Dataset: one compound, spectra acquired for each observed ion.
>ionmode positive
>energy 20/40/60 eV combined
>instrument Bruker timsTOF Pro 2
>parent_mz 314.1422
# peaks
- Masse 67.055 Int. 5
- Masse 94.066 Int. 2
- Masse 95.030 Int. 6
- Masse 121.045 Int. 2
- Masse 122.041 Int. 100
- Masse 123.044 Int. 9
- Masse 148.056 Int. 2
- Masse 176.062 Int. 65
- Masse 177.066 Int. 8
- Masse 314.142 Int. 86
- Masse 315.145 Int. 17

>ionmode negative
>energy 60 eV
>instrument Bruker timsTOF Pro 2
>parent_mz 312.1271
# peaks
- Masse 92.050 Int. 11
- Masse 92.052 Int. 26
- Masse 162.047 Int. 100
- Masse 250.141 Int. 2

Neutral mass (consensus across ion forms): 313.1349 from 314.1422 as [M+H]+, 313.1344 from 312.1271 as [M-H]-
What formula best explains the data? C16H16FN5O. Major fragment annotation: from the [M-H]- precursor, 162.047 C8H5FN3-, 92.050 C6H6N-. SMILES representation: N#CC1(C(=O)NCc2nc(-c3ccc(F)cc3)n[nH]2)CCCC1. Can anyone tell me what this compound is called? 1-cyano-N-{[3-(4-fluorophenyl)-1H-1,2,4-triazol-5-yl]methyl}cyclopentane-1-carboxamide.
